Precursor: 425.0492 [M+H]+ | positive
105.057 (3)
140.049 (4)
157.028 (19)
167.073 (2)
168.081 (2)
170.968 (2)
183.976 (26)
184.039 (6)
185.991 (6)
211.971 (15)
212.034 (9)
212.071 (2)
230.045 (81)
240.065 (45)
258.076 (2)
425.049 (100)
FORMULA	C21H17BrN2O3
PRECURSOR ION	C21H18BrN2O3+
FRAGMENTS	240.065 C14H10NO3+; 212.034 C12H6NO3+; 211.971 C8H7BrNO+; 184.039 C11H6NO2+; 183.976 C7H7BrN+
NAME	N-(4-BROMOPHENYL)-1-ETHYL-N-METHYL-4-OXO-1H,4H-CHROMENO[4,3-B]PYRROLE-2-CARBOXAMIDE
SMILES	CCn1c(C(=O)N(C)c2ccc(Br)cc2)cc2c(=O)oc3ccccc3c21
INSTRUMENT	Orbitrap ID-X
COLLISION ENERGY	NCE 20/45/60 merged
